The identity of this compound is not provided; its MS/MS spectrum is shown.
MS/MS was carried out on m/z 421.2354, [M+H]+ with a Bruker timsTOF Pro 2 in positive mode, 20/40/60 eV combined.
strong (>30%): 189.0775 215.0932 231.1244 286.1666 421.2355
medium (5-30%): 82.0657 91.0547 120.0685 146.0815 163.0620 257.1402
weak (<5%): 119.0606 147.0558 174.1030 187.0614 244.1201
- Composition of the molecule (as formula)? C23H28N6O2
- Contained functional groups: amide, tertiary amine, aniline nitrogen, benzene ring, pyridine, piperazine
- Inferred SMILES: c1c(-c2nc(C(C)C)no2)ccnc1N1CCN(CC(=O)NCc2ccccc2)CC1
